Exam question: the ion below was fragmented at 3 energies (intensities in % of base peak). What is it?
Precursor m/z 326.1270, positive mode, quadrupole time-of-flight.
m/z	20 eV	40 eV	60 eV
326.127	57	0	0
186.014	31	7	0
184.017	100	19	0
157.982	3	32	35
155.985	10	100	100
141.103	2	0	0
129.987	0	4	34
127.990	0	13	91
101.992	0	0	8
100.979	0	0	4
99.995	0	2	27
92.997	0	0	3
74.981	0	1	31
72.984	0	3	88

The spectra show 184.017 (C8H7ClNO2+) as the strongest signal at low energy, with 155.985 (C6H3ClNO2+) taking its place at high energy.
ADDUCT	[M+H]+
FORMULA	C15H20ClN3O3
SMILES	C1COCC2CN(C(=O)c3cnc(OCC)c(Cl)c3)CCN12
